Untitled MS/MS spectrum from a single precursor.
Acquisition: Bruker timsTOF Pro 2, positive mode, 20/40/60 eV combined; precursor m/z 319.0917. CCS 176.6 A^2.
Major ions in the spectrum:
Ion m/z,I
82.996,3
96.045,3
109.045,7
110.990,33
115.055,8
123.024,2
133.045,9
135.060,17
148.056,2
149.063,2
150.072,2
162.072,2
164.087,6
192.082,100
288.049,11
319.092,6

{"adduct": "[M+H]+", "formula": "C16H15FN2O2S", "smiles": "CN1C(=O)CC(NC(=O)c2ccsc2)C1c1ccc(F)cc1"}
